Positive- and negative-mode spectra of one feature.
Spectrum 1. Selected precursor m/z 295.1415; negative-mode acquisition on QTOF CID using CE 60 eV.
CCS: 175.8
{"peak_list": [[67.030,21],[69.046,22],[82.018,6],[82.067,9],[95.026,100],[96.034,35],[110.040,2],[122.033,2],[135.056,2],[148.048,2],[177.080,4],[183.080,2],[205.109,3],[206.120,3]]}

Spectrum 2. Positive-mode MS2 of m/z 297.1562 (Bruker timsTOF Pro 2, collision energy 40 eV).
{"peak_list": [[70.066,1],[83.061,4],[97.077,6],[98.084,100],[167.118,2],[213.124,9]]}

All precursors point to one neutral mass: 296.1488 from 295.1415 as [M-H]-; 296.1489 from 297.1562 as [M+H]+.
What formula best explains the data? C13H20N4O4
Fragmentation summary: from the [M-H]- precursor, 96.034 C4H4N2O-; 95.026 C4H3N2O-; 82.067 C5H8N-; 69.046 C3H5N2-; 67.030 C3H3N2-
SMILES: N1(C2(C(=O)O)CCOC2)CCN(Cc2nc(C)no2)CC1
